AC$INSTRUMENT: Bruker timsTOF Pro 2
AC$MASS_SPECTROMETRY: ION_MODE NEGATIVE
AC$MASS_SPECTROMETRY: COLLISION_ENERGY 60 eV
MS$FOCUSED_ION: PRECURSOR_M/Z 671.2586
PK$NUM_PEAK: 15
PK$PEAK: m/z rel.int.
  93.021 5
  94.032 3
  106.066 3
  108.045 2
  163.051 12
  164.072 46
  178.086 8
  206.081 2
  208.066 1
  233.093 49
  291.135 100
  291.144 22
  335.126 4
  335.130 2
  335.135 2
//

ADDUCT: [2M-H]-
FORMULA: C16H20N2O6
FRAGMENTS: 291.135 C15H19N2O4-, 233.093 C12H13N2O3-, 164.072 C9H10NO2-
RDBE: 8
NAME: 2-{4-[2-(oxolan-3-yloxy)pyridine-4-carbonyl]morpholin-3-yl}acetic acid
SMILES: O=C(O)CC1COCCN1C(=O)c1ccnc(OC2CCOC2)c1
